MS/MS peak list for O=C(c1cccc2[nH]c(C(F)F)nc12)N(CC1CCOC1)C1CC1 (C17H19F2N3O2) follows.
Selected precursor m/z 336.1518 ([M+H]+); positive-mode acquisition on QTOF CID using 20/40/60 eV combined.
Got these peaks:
strong (>30%): 195.039 [C9H5F2N2O+]
medium (5-30%): 117.045 167.042 [C8H5F2N2+] 336.153 [C17H20F2N3O2+]
weak (<5%): 140.032 147.036 155.027 175.031
CCS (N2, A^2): 170.5
